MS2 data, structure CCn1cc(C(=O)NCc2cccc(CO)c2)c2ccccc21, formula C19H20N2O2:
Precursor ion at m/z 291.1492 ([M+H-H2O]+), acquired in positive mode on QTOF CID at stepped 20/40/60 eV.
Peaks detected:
high (30-100%) at m/z 291.149 [C19H19N2O+],172.076 [C11H10NO+],144.045 [C9H6NO+].
mid (5-30%) at m/z 263.118 [C17H15N2O+],262.120,248.144,234.128,218.097,204.080,146.061 [C9H8NO+],129.058 [C9H7N+],116.050 [C8H6N+],89.039 [C7H5+].
low (0-5%) at m/z 219.106,144.081 [C10H10N+],105.070 [C8H9+],91.054 [C7H7+].
